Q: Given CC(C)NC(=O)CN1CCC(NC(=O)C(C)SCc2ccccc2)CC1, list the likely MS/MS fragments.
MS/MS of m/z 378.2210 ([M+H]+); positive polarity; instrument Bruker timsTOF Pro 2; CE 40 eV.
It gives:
+++ above 30% of base peak: 91.0543 [C7H7+] / 96.0810 [C6H10N+] / 248.1113 [C14H18NOS+] / 291.1533 [C16H23N2OS+] | ++ 5-30%: 70.0657 [C4H8N+] / 113.1078 [C6H13N2+] / 117.0701 / 151.0582 [C9H11S+]
Ion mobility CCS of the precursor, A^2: 194.6
